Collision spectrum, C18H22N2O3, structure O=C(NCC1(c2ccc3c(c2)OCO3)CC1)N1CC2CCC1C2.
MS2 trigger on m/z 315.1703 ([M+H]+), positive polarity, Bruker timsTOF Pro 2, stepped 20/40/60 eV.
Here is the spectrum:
Peak,MZ,rel_int
1,315.171,60
2,175.076,4
3,147.044,8
4,141.103,16
5,124.076,100
6,117.070,5
7,115.054,4
8,98.096,7
9,96.081,12
10,81.070,66
11,80.049,54
12,79.054,29
13,77.039,8
CCS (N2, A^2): 172.8
